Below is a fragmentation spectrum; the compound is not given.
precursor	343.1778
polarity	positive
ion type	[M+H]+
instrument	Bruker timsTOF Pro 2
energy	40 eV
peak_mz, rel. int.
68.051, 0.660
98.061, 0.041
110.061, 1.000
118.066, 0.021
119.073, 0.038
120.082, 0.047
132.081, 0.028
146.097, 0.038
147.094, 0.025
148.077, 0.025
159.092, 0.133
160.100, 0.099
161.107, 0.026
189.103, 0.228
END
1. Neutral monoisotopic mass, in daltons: 342.1692
2. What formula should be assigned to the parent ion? C18H23N4O3+
3. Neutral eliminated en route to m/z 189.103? C7H10N2O2
4. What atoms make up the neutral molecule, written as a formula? C18H22N4O3
5. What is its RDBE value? 10
6. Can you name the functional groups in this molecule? amide, aniline nitrogen, benzene ring, piperazine
7. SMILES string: Cc1noc(C)c1CNC(=O)C(=O)N1CCN(c2ccccc2)CC1
8. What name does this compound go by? N-[(3,5-dimethyl-1,2-oxazol-4-yl)methyl]-2-oxo-2-(4-phenylpiperazin-1-yl)acetamide
